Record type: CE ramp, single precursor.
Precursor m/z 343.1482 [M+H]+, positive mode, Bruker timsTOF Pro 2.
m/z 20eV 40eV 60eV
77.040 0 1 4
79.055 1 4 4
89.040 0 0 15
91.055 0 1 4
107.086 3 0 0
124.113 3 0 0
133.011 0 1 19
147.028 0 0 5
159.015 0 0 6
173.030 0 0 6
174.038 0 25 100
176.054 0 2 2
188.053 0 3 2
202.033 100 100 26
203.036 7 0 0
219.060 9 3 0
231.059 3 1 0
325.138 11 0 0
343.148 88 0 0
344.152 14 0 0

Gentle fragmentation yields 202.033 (C11H8NOS+) as the main ion, while stronger fragmentation makes 174.038 (C10H8NS+) the main ion.
FORMULA	C19H22N2O2S
SMILES	c1cc(C(=O)N2CCC(O)CC23CCC3)ccc1-c1csc(C)n1
